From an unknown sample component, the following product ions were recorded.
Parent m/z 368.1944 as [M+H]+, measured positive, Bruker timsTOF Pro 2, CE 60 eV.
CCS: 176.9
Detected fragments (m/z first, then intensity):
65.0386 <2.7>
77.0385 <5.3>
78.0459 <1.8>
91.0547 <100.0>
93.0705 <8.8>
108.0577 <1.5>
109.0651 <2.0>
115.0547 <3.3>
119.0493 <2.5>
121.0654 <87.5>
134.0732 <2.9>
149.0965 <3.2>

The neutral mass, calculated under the [M+H]+ assumption, is 368.1944 - 1.0073 = 367.1871 Da.
Accurate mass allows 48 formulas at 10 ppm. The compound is C19H24F3N3O (-0.1 ppm, 8 rings plus double bonds).
Major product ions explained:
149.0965 C10H13O+, loss of C9H12F3N3
121.0654 C8H9O+, loss of C11H16F3N3
115.0547 C9H7+, loss of C10H18F3N3O
91.0547 C7H7+, loss of C12H18F3N3O; benzyl/tropylium
77.0385 C6H5+, loss of C13H20F3N3O; phenyl
It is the C19H24F3N3O compound drawn as c1(OC)ccccc1CC(C)NCC1CCc2nc(C(F)(F)F)cn2C1.
